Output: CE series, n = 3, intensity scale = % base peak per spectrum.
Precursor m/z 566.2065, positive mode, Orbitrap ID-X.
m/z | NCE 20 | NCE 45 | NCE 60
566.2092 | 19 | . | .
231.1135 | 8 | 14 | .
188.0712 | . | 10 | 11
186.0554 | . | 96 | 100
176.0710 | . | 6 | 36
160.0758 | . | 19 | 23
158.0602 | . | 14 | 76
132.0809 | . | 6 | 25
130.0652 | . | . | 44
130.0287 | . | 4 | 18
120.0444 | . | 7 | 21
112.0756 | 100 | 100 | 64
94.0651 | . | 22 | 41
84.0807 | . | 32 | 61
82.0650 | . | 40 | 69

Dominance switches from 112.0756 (C6H10NO+) to 186.0554 (C11H8NO2+) across the collision energy range.
adduct	[M+H]+
formula	C31H28ClN7O2
smiles	CN(C)CC=CC(=O)Nc1cccc(C(=O)Nc2cccc(Nc3ncc(Cl)c(-c4c[nH]c5ccccc45)n3)c2)c1
name	THZ2
